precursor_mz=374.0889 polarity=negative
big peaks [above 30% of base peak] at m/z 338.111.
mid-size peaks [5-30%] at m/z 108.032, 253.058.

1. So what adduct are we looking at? [M+Cl]-
2. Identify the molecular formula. C16H16F3N3O2
3. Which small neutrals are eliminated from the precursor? ClH (hydrogen chloride) to 338.111
4. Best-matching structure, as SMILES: CC(N)CC(=O)Nc1ccc(Oc2ccc(C(F)(F)F)cc2)nc1
5. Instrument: Orbitrap ID-X, MSn scans merged into one pseudo-MS2
6. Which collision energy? merged NCE 15/20/40/60
